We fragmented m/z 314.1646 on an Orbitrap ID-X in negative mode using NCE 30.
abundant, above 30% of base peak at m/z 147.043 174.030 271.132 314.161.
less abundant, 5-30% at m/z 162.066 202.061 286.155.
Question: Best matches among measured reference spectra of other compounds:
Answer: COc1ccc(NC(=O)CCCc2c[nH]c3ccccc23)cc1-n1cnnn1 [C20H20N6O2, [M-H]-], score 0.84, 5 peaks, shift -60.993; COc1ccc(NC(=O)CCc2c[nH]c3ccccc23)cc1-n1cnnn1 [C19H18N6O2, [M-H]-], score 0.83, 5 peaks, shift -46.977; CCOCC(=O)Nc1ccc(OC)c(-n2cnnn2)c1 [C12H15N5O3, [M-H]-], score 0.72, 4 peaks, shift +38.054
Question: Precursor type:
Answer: [M-H]-
Question: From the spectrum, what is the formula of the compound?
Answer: C13H25N5O2S
